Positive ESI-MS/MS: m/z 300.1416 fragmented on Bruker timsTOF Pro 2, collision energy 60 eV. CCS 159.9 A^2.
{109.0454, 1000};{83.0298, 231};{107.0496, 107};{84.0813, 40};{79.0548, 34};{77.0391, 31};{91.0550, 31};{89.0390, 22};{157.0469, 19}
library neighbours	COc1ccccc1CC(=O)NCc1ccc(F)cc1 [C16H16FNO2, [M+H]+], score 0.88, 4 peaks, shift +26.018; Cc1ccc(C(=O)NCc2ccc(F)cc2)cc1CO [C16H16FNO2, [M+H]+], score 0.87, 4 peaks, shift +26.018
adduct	[M+H]+
neutral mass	299.1333
formula	C15H19F2NO3
smiles	COCC1CCC1NC(=O)Cc1ccccc1OC(F)F
name	2-[2-(difluoromethoxy)phenyl]-N-[(1R,2S)-2-(methoxymethyl)cyclobutyl]acetamide
